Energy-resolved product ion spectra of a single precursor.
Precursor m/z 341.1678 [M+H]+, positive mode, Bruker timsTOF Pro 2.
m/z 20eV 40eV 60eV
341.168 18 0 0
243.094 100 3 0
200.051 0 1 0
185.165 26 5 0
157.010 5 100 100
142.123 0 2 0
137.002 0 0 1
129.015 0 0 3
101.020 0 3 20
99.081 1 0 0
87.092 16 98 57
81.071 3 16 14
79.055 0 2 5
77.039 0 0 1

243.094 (C11H13F2N2O2+) is most intense at low collision energy but is overtaken by 157.010 (C7H3F2O2+) at high collision energy.
Fragments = 243.094 C11H13F2N2O2+, 185.165 C10H21N2O+, 157.010 C7H3F2O2+, 101.020 C5H3F2+, 87.092 C4H11N2+, 81.071 C6H9+
Formula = C17H22F2N2O3
Smiles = CC(C)CCC(=O)N1CCN(C(=O)c2c(O)cc(F)cc2F)CC1
